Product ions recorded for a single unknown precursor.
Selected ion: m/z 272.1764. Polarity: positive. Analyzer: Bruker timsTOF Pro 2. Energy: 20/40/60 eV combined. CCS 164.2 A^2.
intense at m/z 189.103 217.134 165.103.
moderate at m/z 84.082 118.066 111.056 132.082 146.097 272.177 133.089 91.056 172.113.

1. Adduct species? [M+H]+
2. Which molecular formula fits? C16H21N3O
3. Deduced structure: c1ccc(C)cc1NC1CCN(C(=O)NCC#C)CC1
